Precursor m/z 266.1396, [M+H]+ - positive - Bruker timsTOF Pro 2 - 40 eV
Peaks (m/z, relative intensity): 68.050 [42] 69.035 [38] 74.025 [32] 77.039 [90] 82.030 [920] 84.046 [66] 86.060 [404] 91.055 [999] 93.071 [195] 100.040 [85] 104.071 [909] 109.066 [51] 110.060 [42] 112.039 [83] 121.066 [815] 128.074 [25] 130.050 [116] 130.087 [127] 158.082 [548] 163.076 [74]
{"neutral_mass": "265.1314", "formula": "C14H19NO4", "fragments": "158.082 C7H12NO3+, 121.066 C8H9O+, 104.071 C4H10NO2+, 91.055 C7H7+, 82.030 C4H4NO+", "smiles": "Cc1cccc(OCCC(=O)N2CC(O)(CO)C2)c1"}
